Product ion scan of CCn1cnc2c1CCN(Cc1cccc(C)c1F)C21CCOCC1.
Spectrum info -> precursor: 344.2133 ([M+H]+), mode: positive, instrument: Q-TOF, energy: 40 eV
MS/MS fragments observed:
286.1716	15
245.1454	3
193.1338	63
175.1233	7
163.1233	100
152.0873	6
149.1070	2
148.0995	3
135.0919	4
123.0925	2
123.0608	76
108.0812	3
70.0656	2
